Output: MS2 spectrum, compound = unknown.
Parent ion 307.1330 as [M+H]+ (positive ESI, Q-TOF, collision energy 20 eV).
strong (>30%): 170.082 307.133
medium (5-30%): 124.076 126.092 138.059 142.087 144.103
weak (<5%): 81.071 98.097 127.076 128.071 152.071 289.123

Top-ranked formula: C12H22N2O5S
Which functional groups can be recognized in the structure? carboxylic acid, urea, piperidine
Connectivity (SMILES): CC1CN(C(=O)NCC(C)S(C)(=O)=O)CCC1C(=O)O
